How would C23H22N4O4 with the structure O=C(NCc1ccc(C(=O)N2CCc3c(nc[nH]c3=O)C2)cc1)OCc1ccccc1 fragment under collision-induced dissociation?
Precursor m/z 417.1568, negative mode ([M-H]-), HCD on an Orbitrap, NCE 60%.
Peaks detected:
41.9981  61 CNO- | 105.0453  14 C6H5N2- | 121.0402  52 C6H5N2O- | 148.0511  100 C7H6N3O- | 150.0667  16 C7H8N3O- | 176.0461  10 C8H6N3O2- | 223.0868  11 | 309.0989  12 C16H13N4O3-
